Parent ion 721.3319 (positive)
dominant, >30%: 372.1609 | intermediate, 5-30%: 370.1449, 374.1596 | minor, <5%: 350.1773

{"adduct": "[2M+Na]+", "formula": "C19H27NO3S", "fragments": "372.1609 C19H27NNaO3S+", "instrument": "Bruker timsTOF Pro 2", "collision_energy": "40 eV", "ccs": "264.6"}
